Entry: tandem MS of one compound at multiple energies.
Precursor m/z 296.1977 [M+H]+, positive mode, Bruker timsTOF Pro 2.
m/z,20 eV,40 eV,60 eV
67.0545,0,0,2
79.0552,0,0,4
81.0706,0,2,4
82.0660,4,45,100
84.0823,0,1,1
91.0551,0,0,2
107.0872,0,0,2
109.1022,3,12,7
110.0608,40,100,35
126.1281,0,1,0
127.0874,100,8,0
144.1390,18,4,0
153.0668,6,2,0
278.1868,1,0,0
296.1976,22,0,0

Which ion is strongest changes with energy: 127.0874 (C6H11N2O+) at the low end, 82.0660 (C5H8N+) at the high end.
For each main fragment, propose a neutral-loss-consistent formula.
144.1390 C8H18NO+, 127.0874 C6H11N2O+, 110.0608 C6H8NO+, 109.1022 C8H13+, 82.0660 C5H8N+
So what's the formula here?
C15H25N3O3
Which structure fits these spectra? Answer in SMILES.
CCc1nc(CNC(=O)NCC2CCCC(C)(C)O2)co1
